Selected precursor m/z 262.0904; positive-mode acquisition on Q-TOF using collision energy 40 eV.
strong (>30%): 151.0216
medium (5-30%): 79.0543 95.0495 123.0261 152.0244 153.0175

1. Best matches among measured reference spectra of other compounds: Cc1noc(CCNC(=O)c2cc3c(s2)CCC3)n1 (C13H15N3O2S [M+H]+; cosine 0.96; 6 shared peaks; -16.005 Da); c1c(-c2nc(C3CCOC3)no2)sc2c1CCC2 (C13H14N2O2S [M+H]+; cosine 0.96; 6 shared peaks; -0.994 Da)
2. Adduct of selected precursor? [M+H-H2O]+
3. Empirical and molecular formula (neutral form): C14H17NO3S
4. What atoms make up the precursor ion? C14H16NO2S+
5. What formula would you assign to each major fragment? 151.0216 C8H7OS+; 123.0261 C7H7S+; 95.0495 C6H7O+
6. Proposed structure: C1(NC(=O)c2cc3c(s2)CCC3)CCCC1C(=O)O
